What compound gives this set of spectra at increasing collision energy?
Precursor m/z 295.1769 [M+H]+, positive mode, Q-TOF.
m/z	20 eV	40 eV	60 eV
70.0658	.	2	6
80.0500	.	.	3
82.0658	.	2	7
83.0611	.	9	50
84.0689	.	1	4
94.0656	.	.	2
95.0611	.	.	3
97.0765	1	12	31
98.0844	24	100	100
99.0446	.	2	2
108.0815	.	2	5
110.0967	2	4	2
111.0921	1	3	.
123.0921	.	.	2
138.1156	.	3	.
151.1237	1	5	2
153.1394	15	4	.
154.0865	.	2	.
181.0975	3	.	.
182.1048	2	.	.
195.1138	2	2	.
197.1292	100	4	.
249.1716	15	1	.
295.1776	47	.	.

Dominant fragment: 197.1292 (C10H17N2O2+) at low energy, 98.0844 (C5H10N2+) at high energy.
fragments: 249.1716 C13H21N4O+; 197.1292 C10H17N2O2+; 153.1394 C9H17N2+; 98.0844 C5H10N2+; 97.0765 C5H9N2+; 83.0611 C4H7N2+
formula: C14H22N4O3
smiles: CCc1nc(CN2CCN(C(C(=O)O)C3CC3)CC2)no1
